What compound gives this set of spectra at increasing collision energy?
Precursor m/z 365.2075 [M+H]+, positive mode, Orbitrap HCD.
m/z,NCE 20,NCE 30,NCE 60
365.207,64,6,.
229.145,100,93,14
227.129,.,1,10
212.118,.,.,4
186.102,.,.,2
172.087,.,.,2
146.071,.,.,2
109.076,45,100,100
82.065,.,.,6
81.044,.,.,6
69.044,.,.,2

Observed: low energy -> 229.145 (C13H17N4+) base peak; high energy -> 109.076 (C6H9N2+) base peak.
Q: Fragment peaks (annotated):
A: 229.145 C13H17N4+, 227.129 C13H15N4+, 109.076 C6H9N2+
Q: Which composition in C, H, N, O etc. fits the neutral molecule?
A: C20H24N6O
Q: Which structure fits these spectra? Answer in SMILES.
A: CC(C)(C(=O)N1CCC(c2nc(-c3ccccc3)n[nH]2)CC1)c1cnc[nH]1
